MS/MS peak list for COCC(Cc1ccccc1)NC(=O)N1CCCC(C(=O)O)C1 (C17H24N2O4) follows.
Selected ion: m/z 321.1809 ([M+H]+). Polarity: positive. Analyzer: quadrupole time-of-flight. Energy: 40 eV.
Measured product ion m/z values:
| m/z | rel. int. | ion |
|---|---|---|
| 289.1547 | 10 | C16H21N2O3+ |
| 134.0968 | 3 | C9H12N+ |
| 130.0868 | 21 | C6H12NO2+ |
| 128.0715 | 56 | C6H10NO2+ |
| 117.0708 | 20 | C9H9+ |
| 112.0764 | 29 | C6H10NO+ |
| 91.0550 | 18 | C7H7+ |
| 84.0811 | 100 | C5H10N+ |
CCS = 170.4
